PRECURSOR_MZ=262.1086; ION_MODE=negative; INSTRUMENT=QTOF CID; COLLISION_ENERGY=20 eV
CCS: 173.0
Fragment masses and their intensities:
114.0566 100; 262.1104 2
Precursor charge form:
[M-H]-
Formula:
C14H17NO4
Q: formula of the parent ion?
C14H16NO4-
Identify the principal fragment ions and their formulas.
114.0566 C5H8NO2-
Best-matching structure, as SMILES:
COc1ccccc1CC(=O)N1CCCC1C(=O)O
